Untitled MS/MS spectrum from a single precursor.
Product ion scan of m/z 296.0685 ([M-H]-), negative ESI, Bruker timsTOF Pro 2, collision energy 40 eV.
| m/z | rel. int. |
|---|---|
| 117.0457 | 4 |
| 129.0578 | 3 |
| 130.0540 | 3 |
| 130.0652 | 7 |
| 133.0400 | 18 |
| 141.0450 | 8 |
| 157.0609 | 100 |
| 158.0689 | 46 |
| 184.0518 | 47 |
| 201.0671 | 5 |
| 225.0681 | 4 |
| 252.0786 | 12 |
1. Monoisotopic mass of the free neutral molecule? 297.0750
2. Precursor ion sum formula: C15H10N3O4-
3. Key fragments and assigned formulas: 252.0786 C14H10N3O2-, 184.0518 C10H6N3O-, 141.0450 C9H5N2-
4. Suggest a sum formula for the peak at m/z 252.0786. C14H10N3O2-
5. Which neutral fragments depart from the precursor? CO2 (carbon dioxide) to 252.0786
6. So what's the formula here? C15H11N3O4
7. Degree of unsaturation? 12
8. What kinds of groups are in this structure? carboxylic acid; amide; benzene ring; furan; pyrazole
9. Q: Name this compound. 1-[4-(furan-3-amido)phenyl]-1H-pyrazole-3-carboxylic acid
10. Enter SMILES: O=C(Nc1ccc(-n2ccc(C(=O)O)n2)cc1)c1ccoc1
